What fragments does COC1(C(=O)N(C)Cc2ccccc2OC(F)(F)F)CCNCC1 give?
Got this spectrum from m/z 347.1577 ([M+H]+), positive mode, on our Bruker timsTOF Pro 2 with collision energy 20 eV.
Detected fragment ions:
347.159 | 42 = C16H22F3N2O3+; 218.080 | 9 = C10H11F3NO+;
206.079 | 100 = C9H11F3NO+; 175.037 | 4 = C8H6F3O+;
142.087 | 3 = C7H12NO2+; 114.092 | 36 = C6H12NO+;
110.061 | 2; 85.066 | 7 = C5H9O+
Collision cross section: 170.1
